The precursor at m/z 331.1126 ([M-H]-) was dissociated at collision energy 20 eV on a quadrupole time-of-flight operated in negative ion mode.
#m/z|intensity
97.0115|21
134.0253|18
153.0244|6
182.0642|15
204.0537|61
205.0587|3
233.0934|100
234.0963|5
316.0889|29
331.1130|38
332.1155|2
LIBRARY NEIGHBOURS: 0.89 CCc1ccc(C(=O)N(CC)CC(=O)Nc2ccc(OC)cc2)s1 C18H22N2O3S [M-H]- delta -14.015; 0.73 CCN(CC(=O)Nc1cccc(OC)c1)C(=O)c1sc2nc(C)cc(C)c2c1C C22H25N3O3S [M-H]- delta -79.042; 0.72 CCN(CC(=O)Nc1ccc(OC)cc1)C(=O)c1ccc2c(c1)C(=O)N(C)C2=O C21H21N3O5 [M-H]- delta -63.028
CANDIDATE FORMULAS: C10H26ClN4O2PS (-1.2 ppm), C17H20N2O3S (+1.2 ppm), C16H22ClFO4 (+2.4 ppm), C12H27Cl2N2O2P (+3.5 ppm), C13H22ClN4O2P (+9.0 ppm); 72 CHNOPSFCl formulas within 10 ppm
FORMULA: C17H20N2O3S
PRECURSOR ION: C17H19N2O3S-
FRAGMENTS: 316.0889 C16H16N2O3S-, 233.0934 C12H13N2O3-, 204.0537 C10H8N2O3-
SMILES: CCN(CC(=O)Nc1ccc(OC)cc1)C(=O)c1ccc(C)s1
